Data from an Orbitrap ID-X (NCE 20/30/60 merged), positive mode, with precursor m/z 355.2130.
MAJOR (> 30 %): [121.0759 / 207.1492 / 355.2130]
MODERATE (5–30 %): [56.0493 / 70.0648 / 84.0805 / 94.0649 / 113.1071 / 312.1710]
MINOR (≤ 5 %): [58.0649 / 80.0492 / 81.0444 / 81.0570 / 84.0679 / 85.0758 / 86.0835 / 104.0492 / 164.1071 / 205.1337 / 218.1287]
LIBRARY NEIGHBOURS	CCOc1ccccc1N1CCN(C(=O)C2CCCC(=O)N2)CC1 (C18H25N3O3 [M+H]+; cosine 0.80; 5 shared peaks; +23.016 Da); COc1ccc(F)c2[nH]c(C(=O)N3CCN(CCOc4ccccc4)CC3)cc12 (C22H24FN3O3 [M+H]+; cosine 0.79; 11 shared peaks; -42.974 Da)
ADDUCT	[M+H]+
NEUTRAL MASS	354.2056
FORMULA	C20H26N4O2
PRECURSOR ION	C20H27N4O2+
SMILES	C1CN(CCOc2ccccc2)CCN1C(=O)C1CCc2[nH]ncc2C1
